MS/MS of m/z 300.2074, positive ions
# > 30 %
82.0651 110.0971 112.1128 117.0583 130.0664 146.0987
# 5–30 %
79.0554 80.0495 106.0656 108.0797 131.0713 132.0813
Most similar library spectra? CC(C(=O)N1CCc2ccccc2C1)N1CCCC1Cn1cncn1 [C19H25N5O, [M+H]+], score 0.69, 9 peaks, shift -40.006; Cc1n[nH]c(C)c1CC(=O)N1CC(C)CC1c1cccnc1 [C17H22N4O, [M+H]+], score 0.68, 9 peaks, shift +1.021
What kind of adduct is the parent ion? [M+H]+
Q: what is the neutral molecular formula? C18H25N3O
Suggested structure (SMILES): CC1Cc2ccccc2N1C(=O)CNC1(C2CCNC2)CC1
What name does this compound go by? 1-(2-methyl-2,3-dihydro-1H-indol-1-yl)-2-{[1-(pyrrolidin-3-yl)cyclopropyl]amino}ethan-1-one
Which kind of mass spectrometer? Bruker timsTOF Pro 2
Collision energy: 60 eV
CCS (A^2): 177.7
